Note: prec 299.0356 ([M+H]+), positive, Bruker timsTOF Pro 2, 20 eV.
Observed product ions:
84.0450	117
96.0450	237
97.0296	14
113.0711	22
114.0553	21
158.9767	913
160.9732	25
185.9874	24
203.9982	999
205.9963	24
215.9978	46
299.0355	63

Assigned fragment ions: 215.9978 C9H8Cl2NO+, 203.9982 C8H8Cl2NO+, 158.9767 C7H5Cl2+, 96.0450 C5H6NO+, 84.0450 C4H6NO+. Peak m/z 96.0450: C5H6NO+. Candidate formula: C13H12Cl2N2O2. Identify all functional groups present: amide, benzene ring, aryl chloride. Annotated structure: Cc1oncc1CNC(=O)Cc1c(Cl)cccc1Cl. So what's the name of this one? 2-(2,6-dichlorophenyl)-N-[(5-methyl-1,2-oxazol-4-yl)methyl]acetamide.
